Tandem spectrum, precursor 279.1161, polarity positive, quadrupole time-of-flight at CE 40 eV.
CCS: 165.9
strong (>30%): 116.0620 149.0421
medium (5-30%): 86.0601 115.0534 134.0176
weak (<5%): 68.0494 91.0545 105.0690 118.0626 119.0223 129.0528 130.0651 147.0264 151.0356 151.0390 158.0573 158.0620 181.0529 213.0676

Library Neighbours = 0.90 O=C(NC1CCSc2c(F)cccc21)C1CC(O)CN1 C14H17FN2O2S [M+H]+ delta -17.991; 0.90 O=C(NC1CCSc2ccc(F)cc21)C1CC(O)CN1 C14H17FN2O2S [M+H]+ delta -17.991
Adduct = [M+H]+
Neutral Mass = 278.1089
Candidate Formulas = C14H18N2O2S (-0.3 ppm), C11H16F6O (-6.2 ppm), C6H17ClF2N6O2 (+6.7 ppm), C14H15FN2O3 (+7.7 ppm), C11H19ClF4O (+10.0 ppm); 29 CHNOPSFCl formulas within 10 ppm
Formula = C14H18N2O2S
Precursor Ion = C14H19N2O2S+
Groups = amide; alcohol; secondary amine; thioether; benzene ring; pyrrolidine
Smiles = c1cccc2c1C(NC(=O)C1CC(O)CN1)CCS2
